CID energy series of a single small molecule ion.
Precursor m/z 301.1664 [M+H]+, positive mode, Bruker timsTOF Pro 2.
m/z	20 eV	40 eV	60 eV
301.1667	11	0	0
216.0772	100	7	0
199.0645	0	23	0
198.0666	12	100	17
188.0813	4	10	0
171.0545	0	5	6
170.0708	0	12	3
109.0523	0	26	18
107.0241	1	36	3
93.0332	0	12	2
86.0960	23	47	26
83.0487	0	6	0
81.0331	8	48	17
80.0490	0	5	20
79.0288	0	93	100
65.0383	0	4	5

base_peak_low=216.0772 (C11H10N3O2+); base_peak_high=79.0288 (C4H3N2+)
FRAGMENTS: 216.0772 C11H10N3O2+, 198.0666 C11H8N3O+, 188.0813 C10H10N3O+, 170.0708 C10H8N3+, 107.0241 C5H3N2O+, 93.0332 C6H5O+, 86.0960 C5H12N+, 81.0331 C5H5O+
FORMULA: C16H20N4O2
SMILES: O=C(NCC(c1ccco1)N1CCCCC1)c1cnccn1
NAME: N-[2-(furan-2-yl)-2-(piperidin-1-yl)ethyl]pyrazine-2-carboxamide
